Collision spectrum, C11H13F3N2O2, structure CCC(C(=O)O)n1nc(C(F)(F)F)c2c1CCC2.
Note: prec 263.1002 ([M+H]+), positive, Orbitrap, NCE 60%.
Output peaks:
High, >30% at m/z 157.057 [C7H7F2N2+]	197.088 [C10H11F2N2+]	147.091 [C9H11N2+]	41.038 [C3H5+]	217.095 [C10H12F3N2+]	177.082 [C10H10FN2+]	148.099 [C9H12N2+]	133.076 [C8H9N2+].
Mid, 5-30% at m/z 175.048 [C7H6F3N2+]	177.063 [C7H8F3N2+]	189.063 [C8H8F3N2+]	155.041 [C7H5F2N2+]	169.057 [C8H7F2N2+]	143.054	109.044	148.037	45.033 [C2H5O+]	56.049	43.018 [C2H3O+]	202.071 [C9H9F3N2+].
